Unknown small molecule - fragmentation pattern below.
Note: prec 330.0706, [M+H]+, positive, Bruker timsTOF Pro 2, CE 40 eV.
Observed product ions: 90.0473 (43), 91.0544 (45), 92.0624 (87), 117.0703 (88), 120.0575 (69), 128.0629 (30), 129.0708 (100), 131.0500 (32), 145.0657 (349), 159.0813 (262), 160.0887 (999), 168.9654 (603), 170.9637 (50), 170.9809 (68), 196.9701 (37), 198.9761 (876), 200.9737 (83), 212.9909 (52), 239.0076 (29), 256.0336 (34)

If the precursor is [M+H]+, then M = 330.0706 - 1.0073 = 329.0633 Da.
The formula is C14H20BrNO3 (+2.0 ppm, RDBE 5).
The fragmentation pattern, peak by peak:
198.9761 C8H8BrO+, loss of C6H13NO2
168.9654 C7H6Br+, loss of C7H15NO3
160.0887 C11H12O+, loss of C3H9BrNO2
159.0813 C11H11O+, loss of C3H10BrNO2
145.0657 C10H9O+, loss of C4H12BrNO2
It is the C14H20BrNO3 compound drawn as C(C)C(=O)NCC(CO)Cc1cc(Br)ccc1OC.
